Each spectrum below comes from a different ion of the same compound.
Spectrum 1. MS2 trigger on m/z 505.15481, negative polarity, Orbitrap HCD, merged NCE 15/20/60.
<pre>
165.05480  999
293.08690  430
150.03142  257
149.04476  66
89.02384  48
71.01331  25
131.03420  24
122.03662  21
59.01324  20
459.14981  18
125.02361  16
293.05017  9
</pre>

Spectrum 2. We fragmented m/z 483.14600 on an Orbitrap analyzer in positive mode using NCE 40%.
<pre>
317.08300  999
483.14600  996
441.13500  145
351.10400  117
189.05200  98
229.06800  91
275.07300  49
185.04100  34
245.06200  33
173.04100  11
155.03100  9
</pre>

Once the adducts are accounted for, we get 460.1566 from 505.15481 as [M+HCOO]-; 460.1568 from 483.14600 as [M+Na]+.
Question: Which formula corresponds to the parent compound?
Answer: C20H28O12
Question: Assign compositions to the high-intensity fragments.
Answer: from the [M+HCOO]- precursor, 293.08690 C11H17O9-; 165.05480 C9H9O3-; 150.03142 C8H6O3-; 149.04476 C5H9O5-; 89.02384 C3H5O3-
Question: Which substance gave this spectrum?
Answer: Paeonolide
Question: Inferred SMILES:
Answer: COc1ccc(C(C)=O)c(OC2OC(COC3OCC(O)C(O)C3O)C(O)C(O)C2O)c1
